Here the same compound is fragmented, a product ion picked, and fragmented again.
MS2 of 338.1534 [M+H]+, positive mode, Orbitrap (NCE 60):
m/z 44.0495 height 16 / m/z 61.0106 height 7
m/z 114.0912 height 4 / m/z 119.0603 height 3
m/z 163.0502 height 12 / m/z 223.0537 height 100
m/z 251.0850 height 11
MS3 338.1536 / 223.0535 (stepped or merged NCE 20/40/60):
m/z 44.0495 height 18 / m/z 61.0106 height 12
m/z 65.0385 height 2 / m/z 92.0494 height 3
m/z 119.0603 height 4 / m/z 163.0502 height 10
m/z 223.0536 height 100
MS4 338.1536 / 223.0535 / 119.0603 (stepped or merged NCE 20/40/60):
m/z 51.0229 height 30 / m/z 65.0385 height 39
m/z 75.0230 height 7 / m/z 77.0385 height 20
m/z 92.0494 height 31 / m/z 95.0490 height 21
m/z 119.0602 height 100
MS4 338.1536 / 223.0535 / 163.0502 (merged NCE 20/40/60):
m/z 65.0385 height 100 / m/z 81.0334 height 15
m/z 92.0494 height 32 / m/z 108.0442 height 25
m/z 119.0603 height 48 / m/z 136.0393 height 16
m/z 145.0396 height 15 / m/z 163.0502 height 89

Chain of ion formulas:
C16H24N3O3S+, minus C6H13NO gives C10H11N2O2S+, minus C2H4S gives C8H7N2O2+
1. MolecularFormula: C16H23N3O3S
2. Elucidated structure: CCOC(=O)c1ccc(NC(=S)NCCN2CCOCC2)cc1
